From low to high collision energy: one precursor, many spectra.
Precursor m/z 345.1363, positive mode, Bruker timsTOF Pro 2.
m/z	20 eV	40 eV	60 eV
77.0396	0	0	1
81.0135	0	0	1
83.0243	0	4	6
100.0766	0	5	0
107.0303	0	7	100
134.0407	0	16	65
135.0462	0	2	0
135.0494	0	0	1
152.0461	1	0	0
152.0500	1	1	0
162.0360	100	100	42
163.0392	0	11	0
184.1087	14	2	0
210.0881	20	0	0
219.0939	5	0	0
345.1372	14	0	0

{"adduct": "[M+H]+", "formula": "C17H17FN4O3", "smiles": "Cc1noc(C2CN(C(=O)c3cc4cc(F)ccc4[nH]3)CC(C)O2)n1"}
